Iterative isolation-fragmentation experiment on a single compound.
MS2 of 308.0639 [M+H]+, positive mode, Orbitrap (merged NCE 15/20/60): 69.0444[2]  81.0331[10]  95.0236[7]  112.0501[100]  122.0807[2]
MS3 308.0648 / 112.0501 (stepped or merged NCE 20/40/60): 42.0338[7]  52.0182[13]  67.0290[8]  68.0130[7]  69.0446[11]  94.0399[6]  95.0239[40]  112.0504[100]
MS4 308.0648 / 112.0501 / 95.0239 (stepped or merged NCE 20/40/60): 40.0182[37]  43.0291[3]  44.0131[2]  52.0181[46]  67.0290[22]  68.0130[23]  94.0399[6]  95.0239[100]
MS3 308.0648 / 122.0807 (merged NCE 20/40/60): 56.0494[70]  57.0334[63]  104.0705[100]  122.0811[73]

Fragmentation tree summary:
C9H15N3O7P+, minus C5H9O6P gives C4H6N3O+, minus H3N gives C4H3N2O+
Formula	C9H14N3O7P
Smiles	Nc1ccn(C2CC(O)C(COP(=O)(O)O)O2)c(=O)n1
Name	[(2R,3S,5R)-3-hydroxy-5-(2-hydroxy-4-iminopyrimidin-1-yl)oxolan-2-yl]methyl dihydrogen phosphate
